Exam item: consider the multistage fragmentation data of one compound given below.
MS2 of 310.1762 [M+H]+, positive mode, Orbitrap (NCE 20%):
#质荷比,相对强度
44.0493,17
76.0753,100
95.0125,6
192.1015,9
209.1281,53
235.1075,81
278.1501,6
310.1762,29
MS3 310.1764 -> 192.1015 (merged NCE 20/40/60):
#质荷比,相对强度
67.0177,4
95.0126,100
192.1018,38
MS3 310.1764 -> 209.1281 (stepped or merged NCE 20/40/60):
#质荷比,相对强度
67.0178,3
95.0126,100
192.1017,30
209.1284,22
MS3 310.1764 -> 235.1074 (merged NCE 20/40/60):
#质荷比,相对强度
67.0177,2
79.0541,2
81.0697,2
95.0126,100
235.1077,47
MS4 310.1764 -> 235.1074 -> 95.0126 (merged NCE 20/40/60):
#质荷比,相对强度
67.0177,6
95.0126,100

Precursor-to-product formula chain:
C15H24N3O4+ -(C4H10N2O2)-> C11H14NO2+
C15H24N3O4+ -(C4H7NO2)-> C11H17N2O2+
C15H24N3O4+ -(C3H9NO)-> C12H15N2O3+ -(C7H12N2O)-> C5H3O2+
Molecular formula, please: C15H23N3O4. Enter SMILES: COCCNC(=O)NCC1CCN(C(=O)c2ccoc2)CC1.
